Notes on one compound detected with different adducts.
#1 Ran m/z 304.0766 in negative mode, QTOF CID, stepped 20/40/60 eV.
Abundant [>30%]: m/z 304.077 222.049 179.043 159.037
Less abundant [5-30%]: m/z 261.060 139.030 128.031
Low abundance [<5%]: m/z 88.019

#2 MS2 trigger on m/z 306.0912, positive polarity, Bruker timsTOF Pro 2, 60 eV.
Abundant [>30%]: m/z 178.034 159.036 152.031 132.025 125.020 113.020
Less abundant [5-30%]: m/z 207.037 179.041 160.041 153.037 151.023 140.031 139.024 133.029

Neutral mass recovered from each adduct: 305.0839 from 304.0766 as [M-H]-; 305.0839 from 306.0912 as [M+H]+.
{"formula": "C12H9F2N7O", "fragments": "from the [M+H]+ precursor, 207.037 C10H5F2N2O+, 178.034 C9H4F2N2+, 159.036 C9H4FN2+, 113.020 C6H3F2+", "smiles": "O=C(NCc1nnn[nH]1)c1ccn(-c2ccc(F)cc2F)n1"}
